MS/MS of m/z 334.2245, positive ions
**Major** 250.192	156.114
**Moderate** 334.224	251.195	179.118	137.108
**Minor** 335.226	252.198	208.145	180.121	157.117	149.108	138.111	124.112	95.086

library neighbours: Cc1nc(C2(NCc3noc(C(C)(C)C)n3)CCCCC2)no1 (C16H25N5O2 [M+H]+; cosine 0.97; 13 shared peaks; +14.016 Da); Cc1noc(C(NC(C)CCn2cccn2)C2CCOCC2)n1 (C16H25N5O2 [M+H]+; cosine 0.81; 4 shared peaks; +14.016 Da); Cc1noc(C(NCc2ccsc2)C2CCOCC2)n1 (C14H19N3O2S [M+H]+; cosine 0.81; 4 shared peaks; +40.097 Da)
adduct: [M+H]+
candidate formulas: C14H28FN5O3 (-1.2 ppm), C17H27N5O2 (+2.2 ppm), C14H31N5O2S (-7.9 ppm), C14H28F5N3 (-9.3 ppm); 13 CHNOPSFCl formulas within 10 ppm
formula: C17H27N5O2
precursor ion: C17H28N5O2+
fragments: 250.192 C14H24N3O+; 179.118 C10H15N2O+; 156.114 C7H14N3O+; 137.108 C8H13N2+
groups: secondary amine
smiles: Cc1nc(C2(NCc3noc(C(C)(C)C)n3)CCCCCC2)no1
instrument: Bruker timsTOF Pro 2
collision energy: 20 eV
ccs: 186.5
